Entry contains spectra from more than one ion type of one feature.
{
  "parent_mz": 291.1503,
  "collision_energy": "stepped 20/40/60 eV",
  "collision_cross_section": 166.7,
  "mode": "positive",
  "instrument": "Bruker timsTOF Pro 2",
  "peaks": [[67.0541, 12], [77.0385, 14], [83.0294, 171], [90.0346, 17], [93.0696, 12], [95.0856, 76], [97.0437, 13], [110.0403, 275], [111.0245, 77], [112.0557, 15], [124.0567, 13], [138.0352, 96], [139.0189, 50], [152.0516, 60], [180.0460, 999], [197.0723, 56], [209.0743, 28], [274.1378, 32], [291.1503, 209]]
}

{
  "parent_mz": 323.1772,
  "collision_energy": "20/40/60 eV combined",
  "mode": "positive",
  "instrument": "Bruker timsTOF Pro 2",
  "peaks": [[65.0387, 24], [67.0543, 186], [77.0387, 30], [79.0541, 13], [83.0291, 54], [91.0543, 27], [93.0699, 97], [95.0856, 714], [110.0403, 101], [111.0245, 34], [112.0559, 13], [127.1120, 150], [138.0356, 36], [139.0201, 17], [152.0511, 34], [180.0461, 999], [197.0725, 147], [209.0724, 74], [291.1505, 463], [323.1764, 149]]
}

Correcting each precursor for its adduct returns 322.1692 from 291.1503 as [M+H-CH3OH]+, 322.1699 from 323.1772 as [M+H]+.
1. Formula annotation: C17H23FN2O3
2. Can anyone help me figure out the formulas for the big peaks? from the [M+H]+ precursor, 291.1505 C16H20FN2O2+, 180.0461 C9H7FNO2+, 127.1120 C8H15O+, 95.0856 C7H11+, 67.0543 C5H7+
3. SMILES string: COC1(C)CC(NC(=O)c2cc(NC(C)=O)ccc2F)C1(C)C
